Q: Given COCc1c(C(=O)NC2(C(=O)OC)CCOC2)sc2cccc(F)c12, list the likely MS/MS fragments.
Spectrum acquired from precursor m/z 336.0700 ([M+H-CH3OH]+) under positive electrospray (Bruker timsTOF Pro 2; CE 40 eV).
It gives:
{"x": [69.0337, 165.0173, 190.0127, 193.0123, 208.0231, 220.0230, 248.0178, 276.0488], "intensity": [15.4, 17.9, 26.6, 32.3, 14.1, 100.0, 28.5, 15.6], "ann": ["C4H5O+", "C9H6FS+", "C10H5FNS+", "C10H6FOS+", "C10H7FNOS+", "C11H7FNOS+", "C12H7FNO2S+", "C14H11FNO2S+"]}
CCS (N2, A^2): 173.3
